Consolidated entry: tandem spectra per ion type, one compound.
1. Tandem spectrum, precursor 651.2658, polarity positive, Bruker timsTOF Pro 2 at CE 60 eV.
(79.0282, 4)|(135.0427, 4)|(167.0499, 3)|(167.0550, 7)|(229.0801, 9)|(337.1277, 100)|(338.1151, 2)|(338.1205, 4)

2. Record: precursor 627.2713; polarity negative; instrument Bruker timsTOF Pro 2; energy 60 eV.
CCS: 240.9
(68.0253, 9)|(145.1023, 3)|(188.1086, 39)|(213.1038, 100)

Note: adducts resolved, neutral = 314.1383 from 651.2658 as [2M+Na]+; 314.1393 from 627.2713 as [2M-H]-.
Question: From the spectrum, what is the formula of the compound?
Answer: C16H18N4O3
Question: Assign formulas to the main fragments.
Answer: from the [2M+Na]+ precursor, 337.1277 C16H18N4NaO3+
Question: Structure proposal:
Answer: Cc1ccc(C2CC2C(=O)Nc2ncn(CC(=O)O)n2)cc1C
